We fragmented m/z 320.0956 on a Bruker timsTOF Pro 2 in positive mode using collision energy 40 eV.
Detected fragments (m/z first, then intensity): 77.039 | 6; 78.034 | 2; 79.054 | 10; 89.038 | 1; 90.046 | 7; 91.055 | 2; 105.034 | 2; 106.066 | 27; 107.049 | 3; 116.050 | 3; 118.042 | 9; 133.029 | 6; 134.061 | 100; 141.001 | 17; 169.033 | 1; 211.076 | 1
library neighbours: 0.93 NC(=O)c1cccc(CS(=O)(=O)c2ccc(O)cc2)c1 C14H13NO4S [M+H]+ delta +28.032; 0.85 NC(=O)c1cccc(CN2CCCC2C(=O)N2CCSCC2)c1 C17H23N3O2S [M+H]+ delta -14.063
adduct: [M+H]+
candidate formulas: C10H16F3NO7 (+1.4 ppm), C16H17NO4S (+1.5 ppm), C13H16ClF2N3O2 (-5.0 ppm), C11H15F2N5O2S (-9.8 ppm); 58 CHNOPSFCl formulas within 10 ppm
formula: C16H17NO4S
fragments: 141.001 C6H5O2S+; 134.061 C8H8NO+; 118.042 C8H6O+; 106.066 C7H8N+; 79.054 C6H7+
smiles: CCOc1ccc(S(=O)(=O)Cc2cccc(C(N)=O)c2)cc1
